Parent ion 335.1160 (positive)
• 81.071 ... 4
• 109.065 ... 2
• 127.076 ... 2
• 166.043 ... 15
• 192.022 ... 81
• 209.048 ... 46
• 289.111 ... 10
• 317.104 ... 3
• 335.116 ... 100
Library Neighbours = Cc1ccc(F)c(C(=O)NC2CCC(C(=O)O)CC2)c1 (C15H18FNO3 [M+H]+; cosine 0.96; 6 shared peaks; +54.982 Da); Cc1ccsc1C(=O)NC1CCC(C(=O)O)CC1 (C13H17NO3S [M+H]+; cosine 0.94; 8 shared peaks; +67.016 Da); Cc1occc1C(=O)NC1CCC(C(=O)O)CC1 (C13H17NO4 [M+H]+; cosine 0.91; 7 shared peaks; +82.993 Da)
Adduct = [M+H]+
Neutral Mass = 334.1084
Formula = C17H19ClN2O3
Smiles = Cn1c(C(=O)NC2CCC(C(=O)O)CC2)c(Cl)c2ccccc21
Name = 4-(3-chloro-1-methyl-1H-indole-2-amido)cyclohexane-1-carboxylic acid
Instrument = Bruker timsTOF Pro 2
Collision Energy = 20 eV
Ccs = 180.0
